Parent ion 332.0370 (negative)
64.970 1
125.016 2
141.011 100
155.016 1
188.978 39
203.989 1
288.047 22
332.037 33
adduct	[M-H]-
candidate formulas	C13H16ClNO5S (+1.5 ppm), C12H16NO6PS (+2.0 ppm), C14H9ClFN5O2 (+4.2 ppm); 90 CHNOPSFCl formulas within 10 ppm
formula	C13H16ClNO5S
smiles	Cc1c(Cl)cc(S(=O)(=O)N2CCCC(O)C2)cc1C(=O)O
instrument	Bruker timsTOF Pro 2
collision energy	20 eV
ccs	166.3
